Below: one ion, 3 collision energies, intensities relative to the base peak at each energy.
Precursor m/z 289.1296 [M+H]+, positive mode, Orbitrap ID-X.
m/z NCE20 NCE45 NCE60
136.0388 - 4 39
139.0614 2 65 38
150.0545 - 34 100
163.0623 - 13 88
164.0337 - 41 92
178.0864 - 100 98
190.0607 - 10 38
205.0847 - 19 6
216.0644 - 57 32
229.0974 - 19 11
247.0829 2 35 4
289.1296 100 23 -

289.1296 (C14H17N4O3+) dominates at low energy and 150.0545 (C8H8NO2+) at high energy.
Question: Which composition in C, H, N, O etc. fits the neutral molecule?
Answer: C14H16N4O3
Question: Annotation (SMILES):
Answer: COc1ccc2c(c1)N(C(=O)c1cnnn1C)CC(C)O2
